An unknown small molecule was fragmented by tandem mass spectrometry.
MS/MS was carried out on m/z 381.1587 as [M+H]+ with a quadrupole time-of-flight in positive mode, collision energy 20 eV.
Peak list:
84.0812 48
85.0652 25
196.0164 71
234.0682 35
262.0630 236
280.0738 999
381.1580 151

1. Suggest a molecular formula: C19H25ClN2O4
2. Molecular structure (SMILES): C1CC(C)(CO)N1C(=O)Cc1c(Cl)cccc1C(=O)N1CCC1(C)CO
